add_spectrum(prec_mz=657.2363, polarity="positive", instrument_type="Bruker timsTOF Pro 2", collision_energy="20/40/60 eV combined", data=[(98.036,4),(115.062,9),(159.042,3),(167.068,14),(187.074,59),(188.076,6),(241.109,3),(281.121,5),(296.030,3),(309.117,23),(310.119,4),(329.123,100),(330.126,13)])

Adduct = [2M+H]+
Formula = C14H15F3N4O2
Precursor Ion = C28H31F6N8O4+
Fragments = 115.062 C3H7N4O+
Groups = amide; benzene ring; trifluoromethyl
Name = 2-methyl-N-[(5-oxo-4,5-dihydro-1H-1,2,4-triazol-3-yl)methyl]-2-[3-(trifluoromethyl)phenyl]propanamide
Smiles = CC(C)(C(=O)NCc1n[nH]c(=O)[nH]1)c1cccc(C(F)(F)F)c1
